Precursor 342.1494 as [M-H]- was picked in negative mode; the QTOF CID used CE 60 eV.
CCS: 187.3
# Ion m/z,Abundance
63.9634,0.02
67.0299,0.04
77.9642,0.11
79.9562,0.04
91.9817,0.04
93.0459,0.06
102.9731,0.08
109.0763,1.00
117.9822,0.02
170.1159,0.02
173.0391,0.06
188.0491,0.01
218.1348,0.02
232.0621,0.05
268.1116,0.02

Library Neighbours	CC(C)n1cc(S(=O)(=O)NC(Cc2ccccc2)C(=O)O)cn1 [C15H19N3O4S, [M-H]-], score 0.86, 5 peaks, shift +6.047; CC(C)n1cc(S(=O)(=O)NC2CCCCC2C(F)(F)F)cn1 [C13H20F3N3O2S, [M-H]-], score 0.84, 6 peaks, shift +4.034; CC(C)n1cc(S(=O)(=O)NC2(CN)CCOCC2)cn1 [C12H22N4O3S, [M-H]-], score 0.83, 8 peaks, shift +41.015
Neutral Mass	343.1566
Candidate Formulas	C15H25N3O4S (+0.3 ppm), C11H18F5N7 (+6.7 ppm), C9H23FN7O4P (+9.8 ppm); 50 CHNOPSFCl formulas within 10 ppm
Formula	C15H25N3O4S
Fragments	173.0391 C6H9N2O2S-, 109.0763 C6H9N2-, 102.9731 C2HNO2S-, 93.0459 C5H5N2-, 91.9817 CH2NO2S-, 79.9562 O3S-, 77.9642 NO2S-, 67.0299 C3H3N2-
Smiles	CC(C)n1cc(S(=O)(=O)N2CCCCC2CCCC(=O)O)cn1
Name	4-(1-{[1-(propan-2-yl)-1H-pyrazol-4-yl]sulfonyl}piperidin-2-yl)butanoic acid
